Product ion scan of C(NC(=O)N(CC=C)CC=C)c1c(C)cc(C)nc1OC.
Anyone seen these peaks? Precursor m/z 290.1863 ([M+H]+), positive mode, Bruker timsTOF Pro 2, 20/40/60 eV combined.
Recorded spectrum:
150.0920	100	C9H12NO+
193.0976	61	C10H13N2O2+
120.0813	48	C8H10N+
290.1868	40	C16H24N3O2+
138.0919	34	C8H12NO+
135.0684	17	C8H9NO+
107.0730	15	C7H9N+
122.0970	15	C8H12N+
106.0655	14	C7H8N+
91.0545	12	C7H7+
77.0390	11	C6H5+
93.0701	7
